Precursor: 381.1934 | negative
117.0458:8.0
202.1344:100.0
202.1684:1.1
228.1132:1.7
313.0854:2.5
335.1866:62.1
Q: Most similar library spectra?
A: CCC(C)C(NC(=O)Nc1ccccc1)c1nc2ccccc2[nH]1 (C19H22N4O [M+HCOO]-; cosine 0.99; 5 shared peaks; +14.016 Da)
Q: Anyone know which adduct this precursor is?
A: [M+HCOO]-
Q: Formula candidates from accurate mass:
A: C20H24N4O (+0.6 ppm), C20H32S2 (+1.9 ppm), C17H25FN4O2 (-2.8 ppm), C19H29ClN2O (-4.9 ppm); 14 CHNOPSFCl formulas within 5 ppm
Q: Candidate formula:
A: C20H24N4O
Q: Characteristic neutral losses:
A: CH2O2 (formic acid from the adduct) to 335.1866
Q: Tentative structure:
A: CCC(C)C(NC(=O)NCc1ccccc1)c1nc2ccccc2[nH]1
Q: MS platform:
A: Orbitrap ID-X
Q: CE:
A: merged NCE 15/20/60
